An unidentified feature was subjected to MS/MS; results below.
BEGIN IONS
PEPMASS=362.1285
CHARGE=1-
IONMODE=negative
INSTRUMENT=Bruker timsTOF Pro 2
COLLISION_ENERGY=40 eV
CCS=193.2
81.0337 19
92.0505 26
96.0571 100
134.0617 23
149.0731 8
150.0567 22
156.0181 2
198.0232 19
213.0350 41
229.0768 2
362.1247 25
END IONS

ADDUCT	[M-H]-
FORMULA	C16H21N5O3S
SMILES	CCc1nc2n(n1)CCCC2NS(=O)(=O)c1ccc(C(=O)NC)cc1
